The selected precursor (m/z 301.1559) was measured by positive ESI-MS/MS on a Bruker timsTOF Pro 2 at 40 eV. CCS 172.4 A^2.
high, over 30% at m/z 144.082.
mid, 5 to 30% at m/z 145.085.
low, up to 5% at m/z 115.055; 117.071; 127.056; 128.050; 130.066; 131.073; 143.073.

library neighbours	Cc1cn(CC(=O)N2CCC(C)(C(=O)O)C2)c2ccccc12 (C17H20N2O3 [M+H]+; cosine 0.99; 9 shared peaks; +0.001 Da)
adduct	[M+H]+
candidate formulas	C17H20N2O3 (+4.1 ppm), C14H24N2O3S (-7.1 ppm), C11H21N6O2P (+7.5 ppm), C14H21F5O (-8.8 ppm); 32 CHNOPSFCl formulas within 10 ppm
formula	C17H20N2O3
diagnostic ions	130.066 = indolylmethyl (quinolinium)
groups	carboxylic acid, amide, benzene ring, indole, piperidine
smiles	Cc1cn(CC(=O)N2CCC(C(=O)O)CC2)c2ccccc12
name	1-[2-(3-methyl-1H-indol-1-yl)acetyl]piperidine-4-carboxylic acid
